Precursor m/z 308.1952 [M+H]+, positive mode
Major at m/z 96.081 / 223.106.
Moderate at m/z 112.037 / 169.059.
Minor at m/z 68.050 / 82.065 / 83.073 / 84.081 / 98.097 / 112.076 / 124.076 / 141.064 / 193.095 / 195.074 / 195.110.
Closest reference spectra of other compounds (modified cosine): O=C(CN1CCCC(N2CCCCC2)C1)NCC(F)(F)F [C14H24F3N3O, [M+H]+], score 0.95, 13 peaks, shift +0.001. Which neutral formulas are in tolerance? C16H28ClF2N (+0.3 ppm), C14H24F3N3O (+2.5 ppm), C16H25N3O3 (-5.4 ppm), C17H23F2N3 (+6.2 ppm); 15 CHNOPSFCl formulas within 10 ppm. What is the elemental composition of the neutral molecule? C14H24F3N3O. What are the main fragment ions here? 223.106 C9H14F3N2O+, 169.059 C5H8F3N2O+, 124.076 C7H10NO+, 112.037 C3H5F3N+, 96.081 C6H10N+. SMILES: O=C(CN1CCCC1CN1CCCCC1)NCC(F)(F)F. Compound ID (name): 2-{2-[(piperidin-1-yl)methyl]pyrrolidin-1-yl}-N-(2,2,2-trifluoroethyl)acetamide. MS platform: Bruker timsTOF Pro 2. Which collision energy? 40 eV. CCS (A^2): 166.7.
